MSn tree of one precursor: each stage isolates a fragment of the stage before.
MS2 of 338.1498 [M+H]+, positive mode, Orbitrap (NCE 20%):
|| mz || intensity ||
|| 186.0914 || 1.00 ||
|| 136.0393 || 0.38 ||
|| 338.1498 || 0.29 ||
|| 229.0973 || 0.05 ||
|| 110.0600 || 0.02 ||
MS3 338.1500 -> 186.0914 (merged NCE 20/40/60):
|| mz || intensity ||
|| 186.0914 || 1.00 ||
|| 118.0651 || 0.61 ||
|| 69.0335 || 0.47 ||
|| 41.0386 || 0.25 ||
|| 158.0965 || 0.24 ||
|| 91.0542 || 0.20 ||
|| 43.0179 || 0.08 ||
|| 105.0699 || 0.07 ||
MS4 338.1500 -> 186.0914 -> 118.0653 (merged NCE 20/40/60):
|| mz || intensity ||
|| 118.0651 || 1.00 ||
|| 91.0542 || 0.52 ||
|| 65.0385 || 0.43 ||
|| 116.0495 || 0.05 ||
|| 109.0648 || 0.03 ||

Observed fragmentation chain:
C19H20N3O3+ -(C7H8N2O2)-> C12H12NO+ -(C4H4O)-> C8H8N+
formula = C19H19N3O3
smiles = c1c(C(=O)NCCc2coc(-c3ccc(C)cc3)n2)ccc(=O)n1C
